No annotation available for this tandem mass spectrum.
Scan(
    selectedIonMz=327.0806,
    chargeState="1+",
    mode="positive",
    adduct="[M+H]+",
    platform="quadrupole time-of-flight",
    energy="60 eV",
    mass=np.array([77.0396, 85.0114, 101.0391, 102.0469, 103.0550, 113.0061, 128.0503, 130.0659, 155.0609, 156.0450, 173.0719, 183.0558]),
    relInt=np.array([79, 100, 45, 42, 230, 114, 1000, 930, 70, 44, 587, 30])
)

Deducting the [M+H]+ adduct from the precursor gives 327.0806 - 1.0073 = 326.0733 Da.
Mass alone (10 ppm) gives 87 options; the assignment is C17H14N2O3S, error +2.5 ppm, RDBE 12.
Subformula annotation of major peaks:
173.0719 C10H9N2O+, loss of C7H6O2S
130.0659 C9H8N+, loss of C8H7NO3S
128.0503 C9H6N+, loss of C8H9NO3S
85.0114 C4H5S+, loss of C13H10N2O3
77.0396 C6H5+, loss of C11H10N2O3S; phenyl
For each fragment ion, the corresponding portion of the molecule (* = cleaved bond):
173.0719 *NC(=O)c1cncc2ccccc12
130.0659 *c1cncc2ccccc12
128.0503 *c1cncc2ccccc12
85.0114 *c1cccs1
Pretty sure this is O=C(O)CC(NC(=O)c1cncc2ccccc12)c1cccs1 - formula checks out as C17H14N2O3S.
